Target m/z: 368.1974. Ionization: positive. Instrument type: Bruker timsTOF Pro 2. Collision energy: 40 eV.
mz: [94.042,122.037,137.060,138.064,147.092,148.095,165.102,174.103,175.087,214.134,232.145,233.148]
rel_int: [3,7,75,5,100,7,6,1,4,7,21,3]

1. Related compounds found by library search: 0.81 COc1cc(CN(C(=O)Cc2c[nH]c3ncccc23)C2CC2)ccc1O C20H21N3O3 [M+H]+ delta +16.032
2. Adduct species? [M+H]+
3. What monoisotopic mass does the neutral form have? 367.1896
4. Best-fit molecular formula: C21H25N3O3
5. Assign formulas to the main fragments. 232.145 C13H18N3O+, 147.092 C9H11N2+, 137.060 C8H9O2+
6. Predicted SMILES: COc1cc(CN(C(=O)c2cc(N3CCCC3)ccn2)C2CC2)ccc1O
